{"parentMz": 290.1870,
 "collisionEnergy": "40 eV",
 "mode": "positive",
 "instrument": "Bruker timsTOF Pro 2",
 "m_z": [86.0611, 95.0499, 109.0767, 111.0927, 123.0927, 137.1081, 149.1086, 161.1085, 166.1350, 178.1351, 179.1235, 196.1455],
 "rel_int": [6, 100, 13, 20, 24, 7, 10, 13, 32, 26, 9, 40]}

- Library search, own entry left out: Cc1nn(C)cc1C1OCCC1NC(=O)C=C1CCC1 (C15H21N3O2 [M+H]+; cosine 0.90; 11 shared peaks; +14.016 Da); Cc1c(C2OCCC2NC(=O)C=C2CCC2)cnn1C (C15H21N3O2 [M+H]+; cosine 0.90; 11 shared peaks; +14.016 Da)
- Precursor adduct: [M+H]+
- Formula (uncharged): C16H23N3O2
- Elemental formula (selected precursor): C16H24N3O2+
- Please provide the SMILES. Cc1nn(C)c(C)c1C1OCCC1NC(=O)C=C1CCC1
